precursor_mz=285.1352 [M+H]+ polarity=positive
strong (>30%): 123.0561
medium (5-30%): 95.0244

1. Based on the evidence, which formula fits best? C15H16N4O2
2. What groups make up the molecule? benzene ring; pyrazole
3. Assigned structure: CCOc1ccccc1-c1noc(-c2cnn(CC)c2)n1
4. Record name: 3-(2-ethoxyphenyl)-5-(1-ethyl-1H-pyrazol-4-yl)-1,2,4-oxadiazole
5. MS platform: Bruker timsTOF Pro 2
6. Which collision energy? 20 eV
7. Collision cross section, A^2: 244.4
